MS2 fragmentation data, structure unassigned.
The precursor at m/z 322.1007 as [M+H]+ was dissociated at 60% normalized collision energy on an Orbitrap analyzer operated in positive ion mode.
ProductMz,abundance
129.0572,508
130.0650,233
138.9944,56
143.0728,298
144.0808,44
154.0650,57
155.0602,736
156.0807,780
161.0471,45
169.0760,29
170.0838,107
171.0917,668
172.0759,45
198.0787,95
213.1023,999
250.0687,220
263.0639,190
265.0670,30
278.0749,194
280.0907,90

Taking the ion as [M+H]+, the neutral mass is 322.1007 - 1.0073 = 321.0934 Da.
Candidate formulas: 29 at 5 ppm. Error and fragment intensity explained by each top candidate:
C18H15N3OS -0.5 ppm, 98%
C8H13F2N9OS +0.7 ppm, 98%
C15H13F2N3O3 +2.9 ppm, 91%
C15H16FN3O2S -4.1 ppm, 87%
C11H12FN9S +4.3 ppm, 78%
Fragment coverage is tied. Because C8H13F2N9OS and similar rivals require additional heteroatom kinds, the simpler C18H15N3OS is chosen (-0.5 ppm; RDBE 13).
Can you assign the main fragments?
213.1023 C13H13N2O+, loss of C5H3NS
171.0917 C11H11N2+, loss of C7H5NOS
156.0807 C11H10N+, loss of C7H6N2OS
155.0602 C10H7N2+, loss of C8H9NOS
129.0572 C9H7N+, loss of C9H9N2OS
Fragment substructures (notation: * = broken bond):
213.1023 *CC(c1ccc2ncccc2c1)N(*)C(C)=O
156.0807 *CC(*)c1ccc2ncccc2c1
129.0572 *c1ccc2ncccc2c1
We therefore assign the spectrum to CC(=O)N1N=C(c2cccs2)CC1c1ccc2ncccc2c1, a compound of formula C18H15N3OS.
